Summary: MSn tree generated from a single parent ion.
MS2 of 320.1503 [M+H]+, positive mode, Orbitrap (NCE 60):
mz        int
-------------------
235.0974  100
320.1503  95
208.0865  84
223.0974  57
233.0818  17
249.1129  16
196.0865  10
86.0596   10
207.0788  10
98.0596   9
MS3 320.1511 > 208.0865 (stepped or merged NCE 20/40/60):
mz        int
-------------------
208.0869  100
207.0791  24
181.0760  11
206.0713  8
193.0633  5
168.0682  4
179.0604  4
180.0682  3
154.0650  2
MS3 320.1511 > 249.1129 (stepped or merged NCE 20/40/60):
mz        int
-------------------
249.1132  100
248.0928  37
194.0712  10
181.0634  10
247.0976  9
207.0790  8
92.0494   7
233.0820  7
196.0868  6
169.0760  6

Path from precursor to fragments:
C18H18N5O+ -(C5H8N2O)-> C13H10N3+
C18H18N5O+ -(C3H5NO)-> C15H13N4+
{"formula": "C18H17N5O", "smiles": "Cc1cc(N=CN2CCOCC2)n2c(nc3ccccc32)c1C#N"}
